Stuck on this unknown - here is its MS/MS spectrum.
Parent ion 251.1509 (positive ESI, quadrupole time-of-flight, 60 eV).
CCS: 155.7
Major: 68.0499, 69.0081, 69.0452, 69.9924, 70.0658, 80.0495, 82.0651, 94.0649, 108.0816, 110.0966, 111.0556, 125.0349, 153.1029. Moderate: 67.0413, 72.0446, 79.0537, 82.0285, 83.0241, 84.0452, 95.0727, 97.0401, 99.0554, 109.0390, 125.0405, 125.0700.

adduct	[M+H]+
formula	C12H18N4O2
smiles	Cc1cc(NC(=O)NC2CCN(C3CC3)C2)no1
name	1-(1-cyclopropylpyrrolidin-3-yl)-3-(5-methyl-1,2-oxazol-3-yl)urea
